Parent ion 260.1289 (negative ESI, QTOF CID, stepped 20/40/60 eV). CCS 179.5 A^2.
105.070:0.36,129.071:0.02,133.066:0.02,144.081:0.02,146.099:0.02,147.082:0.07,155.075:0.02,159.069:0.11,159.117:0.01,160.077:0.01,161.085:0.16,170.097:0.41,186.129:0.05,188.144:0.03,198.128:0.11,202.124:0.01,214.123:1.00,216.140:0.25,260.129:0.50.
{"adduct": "[M-H]-", "formula": "C15H19NO3", "fragments": "216.140 C14H18NO-, 214.123 C14H16NO-, 170.097 C12H12N-, 161.085 C10H11NO-, 105.070 C8H9-", "smiles": "CCc1ccc(C(=O)N(CC(=O)O)CC2CC2)cc1"}
